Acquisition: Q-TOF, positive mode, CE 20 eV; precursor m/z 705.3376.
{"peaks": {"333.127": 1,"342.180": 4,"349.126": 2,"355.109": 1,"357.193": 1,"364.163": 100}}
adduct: [2M+Na]+
formula: C19H23N3O3
fragments: 364.163 C19H23N3NaO3+
